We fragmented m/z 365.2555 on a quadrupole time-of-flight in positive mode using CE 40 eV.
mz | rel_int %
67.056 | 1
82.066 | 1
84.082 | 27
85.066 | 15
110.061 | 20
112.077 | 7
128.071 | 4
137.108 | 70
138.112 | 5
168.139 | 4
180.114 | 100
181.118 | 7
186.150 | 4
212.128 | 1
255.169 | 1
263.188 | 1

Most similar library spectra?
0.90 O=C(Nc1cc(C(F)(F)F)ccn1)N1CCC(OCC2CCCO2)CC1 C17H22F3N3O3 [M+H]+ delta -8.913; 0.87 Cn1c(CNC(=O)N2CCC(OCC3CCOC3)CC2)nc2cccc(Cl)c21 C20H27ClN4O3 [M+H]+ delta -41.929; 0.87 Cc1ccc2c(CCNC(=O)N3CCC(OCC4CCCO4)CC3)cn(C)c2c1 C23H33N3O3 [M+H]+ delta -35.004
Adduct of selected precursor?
[M+H]+
Give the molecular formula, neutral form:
C19H32N4O3
Fragmentation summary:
180.114 C9H14N3O+, 137.108 C8H13N2+, 84.082 C5H10N+
Which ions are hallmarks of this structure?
84.082 = tetrahydropyridinium (piperidine type)
rdbe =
6
Proposed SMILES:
Cc1nn(C)c(C)c1CCNC(=O)N1CCC(OCC2CCCO2)CC1
